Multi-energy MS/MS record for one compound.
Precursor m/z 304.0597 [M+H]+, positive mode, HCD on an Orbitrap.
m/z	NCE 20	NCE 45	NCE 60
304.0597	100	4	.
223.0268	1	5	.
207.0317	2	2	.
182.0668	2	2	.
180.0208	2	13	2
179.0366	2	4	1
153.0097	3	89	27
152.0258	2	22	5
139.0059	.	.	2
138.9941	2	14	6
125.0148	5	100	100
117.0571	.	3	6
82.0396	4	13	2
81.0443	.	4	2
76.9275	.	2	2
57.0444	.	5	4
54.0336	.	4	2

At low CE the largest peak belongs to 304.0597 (C13H11ClN5O2+); by high CE, 125.0148 (C7H6Cl+) is largest.
Q: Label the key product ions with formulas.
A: 153.0097 C8H6ClO+; 138.9941 C7H4ClO+; 125.0148 C7H6Cl+
Q: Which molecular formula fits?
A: C13H10ClN5O2
Q: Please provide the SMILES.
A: Cn1nnc2c(=O)n(CC(=O)c3ccc(Cl)cc3)cnc21
